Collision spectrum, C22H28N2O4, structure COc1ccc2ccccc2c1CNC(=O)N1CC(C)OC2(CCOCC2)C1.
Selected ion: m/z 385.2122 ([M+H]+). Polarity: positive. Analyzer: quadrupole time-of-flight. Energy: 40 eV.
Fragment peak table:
strong (>30%): 84.045 [C4H6NO+] 141.070 [C11H9+] 170.082 [C8H12NO3+] 171.081 [C12H11O+] 198.113 [C10H16NO3+]
medium (5-30%): 87.045 [C4H7O2+] 97.065 [C6H9O+] 165.103 [C9H13N2O+]
Ion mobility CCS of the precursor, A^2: 192.9
